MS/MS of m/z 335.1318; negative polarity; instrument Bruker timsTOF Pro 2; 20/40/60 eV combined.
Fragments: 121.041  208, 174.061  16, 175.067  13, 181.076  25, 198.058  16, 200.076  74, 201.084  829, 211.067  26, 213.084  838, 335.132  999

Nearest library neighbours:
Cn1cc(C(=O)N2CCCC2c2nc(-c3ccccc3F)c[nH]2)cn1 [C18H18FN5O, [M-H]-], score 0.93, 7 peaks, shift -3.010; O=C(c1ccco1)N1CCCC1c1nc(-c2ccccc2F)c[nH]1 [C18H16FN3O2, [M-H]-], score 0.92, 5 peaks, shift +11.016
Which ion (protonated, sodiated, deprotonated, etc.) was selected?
[M-H]-
Determine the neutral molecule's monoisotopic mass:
336.1386
Formula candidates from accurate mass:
C19H17FN4O (+1.3 ppm), C15H22F2O6 (+1.9 ppm), C14H24O9 (-8.8 ppm); 58 CHNOPSFCl formulas within 10 ppm
So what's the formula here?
C19H17FN4O
Predicted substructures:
amide, benzene ring, pyridine, pyrrolidine, imidazole, aryl fluoride
Compound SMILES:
O=C(c1ccncc1)N1CCCC1c1nc(-c2ccccc2F)c[nH]1
Q: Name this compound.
4-{2-[4-(2-fluorophenyl)-1H-imidazol-2-yl]pyrrolidine-1-carbonyl}pyridine
